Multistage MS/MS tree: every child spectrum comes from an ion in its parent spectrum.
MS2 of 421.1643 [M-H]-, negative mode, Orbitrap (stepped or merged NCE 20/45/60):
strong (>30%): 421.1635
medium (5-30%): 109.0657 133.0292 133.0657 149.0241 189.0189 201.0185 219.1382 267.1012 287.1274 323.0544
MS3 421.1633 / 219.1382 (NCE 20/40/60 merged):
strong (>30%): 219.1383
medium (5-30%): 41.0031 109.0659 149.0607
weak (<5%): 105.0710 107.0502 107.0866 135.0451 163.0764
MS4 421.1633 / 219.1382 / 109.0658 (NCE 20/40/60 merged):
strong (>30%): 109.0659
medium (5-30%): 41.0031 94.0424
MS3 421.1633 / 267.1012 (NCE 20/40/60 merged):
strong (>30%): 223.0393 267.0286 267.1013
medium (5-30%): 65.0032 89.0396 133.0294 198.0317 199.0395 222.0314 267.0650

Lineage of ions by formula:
C25H25O6-, minus C8H10O3 gives C17H15O3-
Question: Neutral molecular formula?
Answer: C25H26O6
Question: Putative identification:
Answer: 8-prenylluteone
Question: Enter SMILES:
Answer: CC(C)=CCc1c(O)c(CC=C(C)C)c2occ(-c3ccc(O)cc3O)c(=O)c2c1O
Question: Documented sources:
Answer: Erythrina sigmoidea, Erythrina senegalensis, Erythrina vogelii, among others
